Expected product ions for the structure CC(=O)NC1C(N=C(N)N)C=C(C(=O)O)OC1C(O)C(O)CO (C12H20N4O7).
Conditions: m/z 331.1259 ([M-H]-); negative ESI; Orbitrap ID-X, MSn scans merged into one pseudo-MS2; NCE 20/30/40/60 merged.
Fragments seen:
strong (>30%): 58.0294 [C2H4NO-] 94.0408 [C4H4N3-] 96.0452 [C5H6NO-] 98.0609 [C5H8NO-] 108.0453 [C6H6NO-] 126.0555 [C6H8NO2-] 138.0557 [C7H8NO2-] 168.0659 [C8H10NO3-] 313.1140 [C12H17N4O6-] 331.1242 [C12H19N4O7-]
medium (5-30%): 109.0290 [C6H5O2-] 166.0615 [C7H8N3O2-]
